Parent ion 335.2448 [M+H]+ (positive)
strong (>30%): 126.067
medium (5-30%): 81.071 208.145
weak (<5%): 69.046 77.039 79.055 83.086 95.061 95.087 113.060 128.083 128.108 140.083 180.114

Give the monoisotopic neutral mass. 334.2369. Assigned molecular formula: C18H30N4O2. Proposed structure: n1(C)c(CC2CCCCC2NC(=O)C2CC(C)(C)C2)nn(C)c1=O. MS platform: Bruker timsTOF Pro 2. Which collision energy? 60 eV. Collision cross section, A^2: 188.9.
